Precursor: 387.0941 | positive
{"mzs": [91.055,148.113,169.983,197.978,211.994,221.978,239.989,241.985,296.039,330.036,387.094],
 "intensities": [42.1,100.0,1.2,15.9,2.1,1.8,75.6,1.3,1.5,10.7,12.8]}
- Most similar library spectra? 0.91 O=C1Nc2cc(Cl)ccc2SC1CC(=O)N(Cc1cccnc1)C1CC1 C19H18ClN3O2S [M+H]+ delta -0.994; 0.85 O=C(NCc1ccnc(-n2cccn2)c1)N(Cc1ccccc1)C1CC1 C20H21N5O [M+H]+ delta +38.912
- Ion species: [M+H]+
- What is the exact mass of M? 386.0856
- Predicted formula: C20H19ClN2O2S
- Give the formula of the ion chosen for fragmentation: C20H20ClN2O2S+
- Predicted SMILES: O=C1Nc2cc(Cl)ccc2SC1CC(=O)N(Cc1ccccc1)C1CC1
- Instrument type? Bruker timsTOF Pro 2
- Energy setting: 20 eV
- Collision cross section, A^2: 191.2
